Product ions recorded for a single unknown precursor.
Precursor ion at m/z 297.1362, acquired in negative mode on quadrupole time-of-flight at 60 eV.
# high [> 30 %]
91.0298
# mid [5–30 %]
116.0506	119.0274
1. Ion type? [M-H]-
2. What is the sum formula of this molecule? C16H18N4O2
3. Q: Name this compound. 6-({methyl[(4-methylphenyl)methyl]carbamoyl}amino)pyridine-2-carboxamide
4. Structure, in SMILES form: Cc1ccc(CN(C)C(=O)Nc2cccc(C(N)=O)n2)cc1
